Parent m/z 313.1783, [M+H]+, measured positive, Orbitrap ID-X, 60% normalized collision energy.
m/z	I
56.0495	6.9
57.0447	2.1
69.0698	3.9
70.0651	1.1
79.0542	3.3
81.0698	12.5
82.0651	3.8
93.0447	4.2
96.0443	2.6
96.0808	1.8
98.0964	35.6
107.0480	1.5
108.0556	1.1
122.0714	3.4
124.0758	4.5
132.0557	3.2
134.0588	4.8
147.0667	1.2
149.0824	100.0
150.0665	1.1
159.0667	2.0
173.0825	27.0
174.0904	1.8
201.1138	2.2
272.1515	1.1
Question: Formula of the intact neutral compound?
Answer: C16H20N6O
Question: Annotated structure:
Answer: C(#N)CC(=O)N1CCC(C)C(N(C)c2ncnc3[nH]ccc23)C1
Question: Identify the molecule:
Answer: Tofacitinib
